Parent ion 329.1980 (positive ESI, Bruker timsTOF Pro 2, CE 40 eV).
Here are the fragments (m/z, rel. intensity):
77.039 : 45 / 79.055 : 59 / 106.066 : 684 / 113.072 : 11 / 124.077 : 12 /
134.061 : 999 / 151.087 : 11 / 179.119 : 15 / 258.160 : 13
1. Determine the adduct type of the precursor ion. [M+H]+
2. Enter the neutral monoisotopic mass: 328.1899
3. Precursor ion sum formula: C18H25N4O2+
4. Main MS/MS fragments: 134.061 C8H8NO+, 106.066 C7H8N+, 79.055 C6H7+, 77.039 C6H5+
5. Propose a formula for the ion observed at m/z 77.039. C6H5+
6. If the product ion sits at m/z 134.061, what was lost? C10H17N3O
7. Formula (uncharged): C18H24N4O2
8. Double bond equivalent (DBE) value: 9
9. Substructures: amide, pyridine
10. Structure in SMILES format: C(C)c1nnc(CC2CCC(NC(=O)c3ccc(C)nc3C)C2)o1
